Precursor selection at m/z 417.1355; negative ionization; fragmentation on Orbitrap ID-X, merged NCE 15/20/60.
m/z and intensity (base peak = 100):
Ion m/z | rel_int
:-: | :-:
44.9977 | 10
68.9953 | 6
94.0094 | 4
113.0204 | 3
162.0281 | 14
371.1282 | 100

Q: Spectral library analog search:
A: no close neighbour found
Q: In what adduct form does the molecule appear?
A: [M+HCOO]-
Q: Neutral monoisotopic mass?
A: 372.1373
Q: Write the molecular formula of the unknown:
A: C17H17F5N4
Q: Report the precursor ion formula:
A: C18H18F5N4O2-
Q: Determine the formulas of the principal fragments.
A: 371.1282 C17H16F5N4-, 162.0281 C5H3F3N3-, 68.9953 CF3-
Q: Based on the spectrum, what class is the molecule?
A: Organoheterocyclic compounds > Piperidines > Benzylpiperidines
Q: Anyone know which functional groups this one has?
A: tertiary amine; benzene ring; piperidine; trifluoromethyl; aryl fluoride
Q: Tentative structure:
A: Fc1ccc(CN2CCC(Nc3ccc(C(F)(F)F)nn3)CC2)cc1F
